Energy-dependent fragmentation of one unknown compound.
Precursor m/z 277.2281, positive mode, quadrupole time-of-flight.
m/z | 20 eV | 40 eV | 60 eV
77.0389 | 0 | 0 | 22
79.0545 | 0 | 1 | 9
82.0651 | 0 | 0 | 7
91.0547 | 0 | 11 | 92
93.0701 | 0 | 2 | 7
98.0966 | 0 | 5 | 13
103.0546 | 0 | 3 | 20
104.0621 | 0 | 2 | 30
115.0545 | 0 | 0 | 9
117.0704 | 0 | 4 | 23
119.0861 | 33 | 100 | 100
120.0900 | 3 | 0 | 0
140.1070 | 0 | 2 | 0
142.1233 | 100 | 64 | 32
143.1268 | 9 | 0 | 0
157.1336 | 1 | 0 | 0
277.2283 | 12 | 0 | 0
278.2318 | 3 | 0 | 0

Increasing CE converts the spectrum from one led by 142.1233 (C8H16NO+) to one led by 119.0861 (C9H11+).
Adduct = [M+H]+
Formula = C17H28N2O
Smiles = Cc1ccc(CNCC2CCN(CCO)CC2)c(C)c1
